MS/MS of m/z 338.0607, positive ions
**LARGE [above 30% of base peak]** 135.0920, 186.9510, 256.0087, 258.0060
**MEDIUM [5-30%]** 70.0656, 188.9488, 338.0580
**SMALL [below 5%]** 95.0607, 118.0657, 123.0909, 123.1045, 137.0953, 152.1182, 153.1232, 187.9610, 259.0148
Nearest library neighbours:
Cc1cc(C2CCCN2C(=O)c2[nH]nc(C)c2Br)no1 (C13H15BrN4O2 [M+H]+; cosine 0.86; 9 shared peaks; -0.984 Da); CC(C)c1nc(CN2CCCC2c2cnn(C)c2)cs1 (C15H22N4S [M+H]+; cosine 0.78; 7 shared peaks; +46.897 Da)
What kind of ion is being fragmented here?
[M+H]+
Neutral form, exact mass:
337.0538
What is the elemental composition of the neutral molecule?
C13H16BrN5O
Note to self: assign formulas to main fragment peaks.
256.0087 C9H11BrN3O+; 186.9510 C5H4BrN2O+; 135.0920 C8H11N2+; 70.0656 C4H8N+
Do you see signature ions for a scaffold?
70.0656 = pyrrolinium (proline/pyrrolidine immonium)
In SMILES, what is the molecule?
Cc1n[nH]c(C(=O)N2CCCC2c2cnn(C)c2)c1Br
Instrument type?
Bruker timsTOF Pro 2
CE:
20 eV
CCS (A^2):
163.1
